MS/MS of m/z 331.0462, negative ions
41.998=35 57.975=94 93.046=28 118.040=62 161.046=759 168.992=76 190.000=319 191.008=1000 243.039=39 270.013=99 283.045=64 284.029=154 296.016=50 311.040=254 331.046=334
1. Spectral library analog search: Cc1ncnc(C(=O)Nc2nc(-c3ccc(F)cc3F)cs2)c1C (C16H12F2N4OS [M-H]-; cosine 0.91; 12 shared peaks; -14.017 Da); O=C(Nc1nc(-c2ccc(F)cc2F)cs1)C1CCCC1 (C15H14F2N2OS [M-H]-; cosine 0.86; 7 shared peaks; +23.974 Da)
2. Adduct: [M-H]-
3. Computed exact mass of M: 332.0543
4. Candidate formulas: C15H10F2N4OS (-2.6 ppm), C13H13FO9 (-2.7 ppm), C9H18ClFN4O2S2 (-2.7 ppm); 53 CHNOPSFCl formulas within 5 ppm
5. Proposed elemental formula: C15H10F2N4OS
6. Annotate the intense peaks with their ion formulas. 311.040 C15H8FN4OS-, 296.016 C14H5FN4OS-, 284.029 C14H7FN3OS-, 191.008 C9H4FN2S-, 190.000 C9H3FN2S-, 118.040 C6H4N3-, 41.998 CNO-
7. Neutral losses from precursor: FH (hydrogen fluoride) to 311.040
8. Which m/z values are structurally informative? 41.998 = cyanate
9. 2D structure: Cc1cncc(C(=O)Nc2nc(-c3ccc(F)cc3F)cs2)n1
10. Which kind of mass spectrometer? Orbitrap ID-X
11. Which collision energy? NCE 45
